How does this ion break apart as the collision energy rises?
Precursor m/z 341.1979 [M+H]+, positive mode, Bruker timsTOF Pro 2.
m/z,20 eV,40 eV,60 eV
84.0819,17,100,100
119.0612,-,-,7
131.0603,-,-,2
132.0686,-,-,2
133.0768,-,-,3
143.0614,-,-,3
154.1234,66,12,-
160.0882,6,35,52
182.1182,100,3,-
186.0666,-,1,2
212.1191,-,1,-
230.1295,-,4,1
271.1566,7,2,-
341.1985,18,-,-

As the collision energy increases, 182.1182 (C10H16NO2+) gives way to 84.0819 (C5H10N+) as the dominant ion.
Formula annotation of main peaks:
182.1182 C10H16NO2+, 160.0882 C9H10N3+, 154.1234 C9H16NO+, 84.0819 C5H10N+
What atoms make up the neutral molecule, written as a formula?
C19H24N4O2
Q: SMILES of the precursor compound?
CCCC(=O)N1CCCCC1C(=O)Nc1ccc(-c2ncc[nH]2)cc1
